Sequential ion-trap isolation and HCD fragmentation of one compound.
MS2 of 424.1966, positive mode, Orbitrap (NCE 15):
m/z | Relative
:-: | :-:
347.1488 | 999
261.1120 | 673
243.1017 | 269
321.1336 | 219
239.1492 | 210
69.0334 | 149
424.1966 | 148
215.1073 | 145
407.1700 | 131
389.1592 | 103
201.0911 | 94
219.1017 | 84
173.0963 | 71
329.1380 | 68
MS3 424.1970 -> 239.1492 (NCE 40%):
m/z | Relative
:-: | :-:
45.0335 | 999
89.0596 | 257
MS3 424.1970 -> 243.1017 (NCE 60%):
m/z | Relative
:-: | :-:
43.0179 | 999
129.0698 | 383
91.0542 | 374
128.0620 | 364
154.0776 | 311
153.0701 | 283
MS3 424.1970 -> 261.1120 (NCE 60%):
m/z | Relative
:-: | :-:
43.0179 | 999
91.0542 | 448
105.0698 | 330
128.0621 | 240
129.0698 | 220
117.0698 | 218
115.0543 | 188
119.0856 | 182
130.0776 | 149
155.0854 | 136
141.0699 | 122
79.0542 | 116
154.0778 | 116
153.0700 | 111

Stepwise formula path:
C21H30NO8+ -(C6H15NO5)-> C15H15O3+
C21H30NO8+ -(C6H13NO4)-> C15H17O4+
{"adduct": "[M+NH4]+", "formula": "C21H26O8", "np_class": "Terpenoids > Sesquiterpenoids", "smiles": "C=C(C)C(=O)OC1C2C(=C)C(=O)OC2CC(C)C=CC(=O)C(C)(O)C1OC(C)=O", "main_family": "Asteraceae"}
